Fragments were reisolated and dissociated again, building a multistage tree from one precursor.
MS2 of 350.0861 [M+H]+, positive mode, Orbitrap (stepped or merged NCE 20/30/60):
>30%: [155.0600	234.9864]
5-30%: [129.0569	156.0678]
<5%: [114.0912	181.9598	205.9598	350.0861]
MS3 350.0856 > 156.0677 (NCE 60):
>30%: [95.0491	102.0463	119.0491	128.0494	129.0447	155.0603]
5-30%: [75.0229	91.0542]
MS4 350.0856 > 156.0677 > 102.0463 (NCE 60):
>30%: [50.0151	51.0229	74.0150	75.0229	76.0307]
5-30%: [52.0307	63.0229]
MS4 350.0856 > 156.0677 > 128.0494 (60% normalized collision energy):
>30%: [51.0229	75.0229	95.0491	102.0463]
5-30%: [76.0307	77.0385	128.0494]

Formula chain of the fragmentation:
C16H21BrN3O+ -(C6H13BrNO)-> C10H8N2+ -(C2H2N2)-> C8H6+
C16H21BrN3O+ -(C6H13BrNO)-> C10H8N2+ -(CH2N)-> C9H6N+
1. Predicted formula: C16H20BrN3O
2. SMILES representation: CCC1CN(Cc2cnn(-c3ccc(Br)cc3)c2)CC1O
